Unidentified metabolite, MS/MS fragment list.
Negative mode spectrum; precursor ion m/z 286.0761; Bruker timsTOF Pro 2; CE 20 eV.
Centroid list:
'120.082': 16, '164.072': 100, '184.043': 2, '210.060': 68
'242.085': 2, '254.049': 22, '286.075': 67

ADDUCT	[M-H]-
FORMULA	C12H17NO5S
GROUPS	carboxylic acid; methoxy; aniline nitrogen; sulfonamide; benzene ring
SMILES	COCCS(=O)(=O)Nc1cc(C)c(C)cc1C(=O)O
